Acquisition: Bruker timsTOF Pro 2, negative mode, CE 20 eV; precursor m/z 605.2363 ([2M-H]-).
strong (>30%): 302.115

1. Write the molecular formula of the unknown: C15H17N3O4
2. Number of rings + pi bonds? 9
